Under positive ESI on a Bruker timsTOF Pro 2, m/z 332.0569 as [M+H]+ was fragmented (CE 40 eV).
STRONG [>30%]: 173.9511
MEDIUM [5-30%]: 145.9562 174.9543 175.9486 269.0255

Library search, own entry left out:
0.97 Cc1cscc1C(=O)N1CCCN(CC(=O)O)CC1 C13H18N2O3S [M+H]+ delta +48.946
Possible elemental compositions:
C13H15Cl2N3O3 (+1.7 ppm), C10H19Cl2N3O3S (-8.4 ppm), C14H18ClNO2S2 (+8.7 ppm); 90 CHNOPSFCl formulas within 10 ppm
What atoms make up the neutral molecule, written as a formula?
C13H15Cl2N3O3
Write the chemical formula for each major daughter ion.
269.0255 C12H11Cl2N2O+, 173.9511 C6H2Cl2NO+, 145.9562 C5H2Cl2N+
Candidate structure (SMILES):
NC(=O)CC1(O)CCCN(C(=O)c2c(Cl)cncc2Cl)C1
